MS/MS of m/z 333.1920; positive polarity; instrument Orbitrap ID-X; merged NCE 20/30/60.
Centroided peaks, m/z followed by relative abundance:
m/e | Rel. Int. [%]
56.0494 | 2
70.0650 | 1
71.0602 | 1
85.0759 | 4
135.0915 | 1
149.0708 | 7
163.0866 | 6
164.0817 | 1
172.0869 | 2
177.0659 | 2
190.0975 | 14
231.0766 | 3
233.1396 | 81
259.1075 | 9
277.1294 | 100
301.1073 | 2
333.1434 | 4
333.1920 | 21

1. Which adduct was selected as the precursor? [M+H]+
2. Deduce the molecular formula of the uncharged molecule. C17H24N4O3
3. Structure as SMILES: CC1CC(=O)c2ncnc(N3CCN(C(=O)OC(C)(C)C)CC3)c21
